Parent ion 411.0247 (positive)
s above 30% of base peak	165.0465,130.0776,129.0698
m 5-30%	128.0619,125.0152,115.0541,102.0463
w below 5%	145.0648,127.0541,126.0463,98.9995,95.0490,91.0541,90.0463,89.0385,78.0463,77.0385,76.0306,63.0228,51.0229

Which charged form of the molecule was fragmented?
[M+H]+
Which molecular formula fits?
C19H17Cl3N2S
Hallmark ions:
125.0152 = chlorobenzyl, 77.0385 = phenyl
Class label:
Benzene and substituted derivatives / Phenylbutylamines
Can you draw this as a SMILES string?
Clc1ccc(CCC(Cn2ccnc2)Sc2c(Cl)cccc2Cl)cc1
Structure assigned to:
Butoconazole
Instrument:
Orbitrap ID-X, MSn scans merged into one pseudo-MS2
CE:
NCE 20/30/40/60 merged
